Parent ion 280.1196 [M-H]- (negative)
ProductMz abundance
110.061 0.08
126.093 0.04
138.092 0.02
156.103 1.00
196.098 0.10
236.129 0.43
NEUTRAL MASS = 281.1263
FORMULA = C14H19NO5
FRAGMENTS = 236.129 C13H18NO3-; 196.098 C10H14NO3-; 156.103 C8H14NO2-; 126.093 C7H12NO-; 110.061 C6H8NO-
GROUPS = carboxylic acid; amide; furan
SMILES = CCC1OCCC1C(=O)N(C)Cc1ccc(C(=O)O)o1
INSTRUMENT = Bruker timsTOF Pro 2
COLLISION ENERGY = 20 eV
CCS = 172.2
